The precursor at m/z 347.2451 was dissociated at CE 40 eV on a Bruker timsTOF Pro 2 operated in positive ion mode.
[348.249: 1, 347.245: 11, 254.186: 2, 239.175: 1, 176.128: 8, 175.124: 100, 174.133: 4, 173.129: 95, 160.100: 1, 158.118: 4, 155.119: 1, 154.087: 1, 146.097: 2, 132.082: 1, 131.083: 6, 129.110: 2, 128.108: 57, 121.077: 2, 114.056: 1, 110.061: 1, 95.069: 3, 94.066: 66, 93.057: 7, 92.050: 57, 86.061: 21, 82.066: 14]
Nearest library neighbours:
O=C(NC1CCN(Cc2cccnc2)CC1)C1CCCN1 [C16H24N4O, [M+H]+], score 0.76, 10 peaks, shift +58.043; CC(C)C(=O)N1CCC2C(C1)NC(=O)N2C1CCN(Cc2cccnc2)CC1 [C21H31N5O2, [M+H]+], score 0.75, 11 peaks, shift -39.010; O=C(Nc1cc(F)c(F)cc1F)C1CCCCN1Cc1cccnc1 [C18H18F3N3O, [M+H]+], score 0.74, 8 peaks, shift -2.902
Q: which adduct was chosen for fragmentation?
[M+H]+
What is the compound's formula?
C19H30N4O2
Identify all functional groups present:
amide; tertiary amine; pyridine; piperidine; morpholine
In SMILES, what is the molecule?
CC(C)N1CCOC(C(=O)NC2CCN(Cc3cccnc3)CC2)C1
